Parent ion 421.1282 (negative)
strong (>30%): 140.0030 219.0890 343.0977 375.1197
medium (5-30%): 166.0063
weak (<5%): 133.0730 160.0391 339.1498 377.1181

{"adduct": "[M+HCOO]-", "formula": "C18H21ClN4O3", "fragments": "375.1197 C18H20ClN4O3-; 343.0977 C17H16ClN4O2-; 219.0890 C10H11N4O2-; 166.0063 C8H5ClNO-", "smiles": "COc1cccc(Cl)c1CC(=O)NCC1CCn2ncc(C(N)=O)c2C1", "name": "5-{[2-(2-chloro-6-methoxyphenyl)acetamido]methyl}-4H,5H,6H,7H-pyrazolo[1,5-a]pyridine-3-carboxamide", "instrument": "Bruker timsTOF Pro 2", "collision_energy": "20/40/60 eV combined", "ccs": "193.0"}
